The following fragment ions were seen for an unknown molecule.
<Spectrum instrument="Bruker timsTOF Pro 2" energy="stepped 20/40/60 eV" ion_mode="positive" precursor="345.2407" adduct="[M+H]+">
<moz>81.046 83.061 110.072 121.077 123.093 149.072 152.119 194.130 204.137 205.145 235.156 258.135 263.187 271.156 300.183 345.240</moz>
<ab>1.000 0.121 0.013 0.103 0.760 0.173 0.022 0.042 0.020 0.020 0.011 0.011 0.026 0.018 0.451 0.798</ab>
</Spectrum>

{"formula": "C18H28N6O", "smiles": "CCN1C(=O)CC(CNCc2ccnn2C(C)C)C1c1nccn1C"}
